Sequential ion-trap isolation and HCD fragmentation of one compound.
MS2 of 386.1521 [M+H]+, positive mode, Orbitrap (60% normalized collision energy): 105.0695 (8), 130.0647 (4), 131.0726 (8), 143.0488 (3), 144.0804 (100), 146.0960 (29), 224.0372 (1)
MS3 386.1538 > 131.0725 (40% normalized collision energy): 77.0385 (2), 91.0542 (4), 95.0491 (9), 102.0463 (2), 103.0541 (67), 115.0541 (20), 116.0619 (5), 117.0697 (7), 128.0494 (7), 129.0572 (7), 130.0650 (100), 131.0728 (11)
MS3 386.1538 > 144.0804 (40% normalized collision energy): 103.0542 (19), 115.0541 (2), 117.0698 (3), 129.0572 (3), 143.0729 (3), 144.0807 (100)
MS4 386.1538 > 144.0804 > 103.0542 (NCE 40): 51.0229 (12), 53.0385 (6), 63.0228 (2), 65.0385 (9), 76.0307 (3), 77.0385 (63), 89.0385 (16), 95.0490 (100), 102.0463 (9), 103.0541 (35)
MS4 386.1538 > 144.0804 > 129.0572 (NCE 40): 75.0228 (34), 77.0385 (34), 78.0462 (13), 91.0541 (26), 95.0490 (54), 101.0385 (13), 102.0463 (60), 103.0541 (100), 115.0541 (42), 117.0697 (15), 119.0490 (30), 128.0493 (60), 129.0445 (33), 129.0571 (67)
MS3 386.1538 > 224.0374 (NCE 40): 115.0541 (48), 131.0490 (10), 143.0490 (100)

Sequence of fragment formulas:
C20H24N3O3S+ -(C11H15N2O3S)-> C9H9N+
C20H24N3O3S+ -(C10H14N2O3S)-> C10H10N+ -(C2H3N)-> C8H7+
C20H24N3O3S+ -(C10H14N2O3S)-> C10H10N+ -(CH3)-> C9H7N+
C20H24N3O3S+ -(C10H14N2)-> C10H10NO3S+
Q: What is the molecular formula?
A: C20H23N3O3S
Q: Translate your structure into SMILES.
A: C(=O)(NC1CN(C)Cc2ccccc21)c1cc2c(c(S(N)(=O)=O)c1)CCC2
